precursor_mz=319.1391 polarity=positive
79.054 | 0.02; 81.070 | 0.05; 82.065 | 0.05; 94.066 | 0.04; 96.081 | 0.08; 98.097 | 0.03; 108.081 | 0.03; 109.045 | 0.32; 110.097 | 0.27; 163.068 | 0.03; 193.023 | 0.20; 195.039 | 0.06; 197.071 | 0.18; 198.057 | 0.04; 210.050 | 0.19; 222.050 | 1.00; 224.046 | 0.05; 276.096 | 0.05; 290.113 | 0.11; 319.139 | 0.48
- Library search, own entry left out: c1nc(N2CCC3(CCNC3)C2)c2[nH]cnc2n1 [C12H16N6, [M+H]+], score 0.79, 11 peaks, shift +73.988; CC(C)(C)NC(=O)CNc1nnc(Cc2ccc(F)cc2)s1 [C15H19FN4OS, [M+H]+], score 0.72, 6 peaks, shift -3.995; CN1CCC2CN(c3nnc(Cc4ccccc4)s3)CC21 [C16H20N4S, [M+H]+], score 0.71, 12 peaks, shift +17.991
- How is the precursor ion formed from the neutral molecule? [M+H]+
- Formula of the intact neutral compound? C16H19FN4S
- What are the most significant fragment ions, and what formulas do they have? 222.050 C10H9FN3S+, 210.050 C9H9FN3S+, 193.023 C9H6FN2S+, 110.097 C7H12N+, 109.045 C7H6F+
- Structure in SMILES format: Fc1ccc(Cc2nnc(N3CCC4(CCNC4)C3)s2)cc1
- Instrument: Bruker timsTOF Pro 2
- Collision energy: 40 eV
- CCS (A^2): 177.7
